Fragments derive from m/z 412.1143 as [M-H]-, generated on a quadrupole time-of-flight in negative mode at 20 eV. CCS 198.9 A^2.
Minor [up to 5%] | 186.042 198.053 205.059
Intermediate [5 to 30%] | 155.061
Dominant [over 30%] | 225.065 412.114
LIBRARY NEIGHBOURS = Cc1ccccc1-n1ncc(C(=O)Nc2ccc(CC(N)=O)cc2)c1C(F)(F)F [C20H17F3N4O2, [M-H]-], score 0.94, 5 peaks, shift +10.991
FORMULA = C19H14F3N7O
FRAGMENTS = 225.065 C11H8F3N2-, 186.042 C8H4N5O-, 155.061 C10H7N2-
RDBE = 15
SMILES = Cc1ccccc1-n1ncc(C(=O)Nc2ccc(-n3nccn3)nc2)c1C(F)(F)F
